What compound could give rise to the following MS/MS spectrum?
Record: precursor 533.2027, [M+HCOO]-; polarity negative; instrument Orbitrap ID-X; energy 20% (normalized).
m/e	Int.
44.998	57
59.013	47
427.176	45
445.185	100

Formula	C26H32O9
Smiles	CC1(C)OC(=O)CC(O)C2(C)C1CC(=O)C1(C)C2C(O)CC2(C)C(c3ccoc3)OC(=O)C3OC321
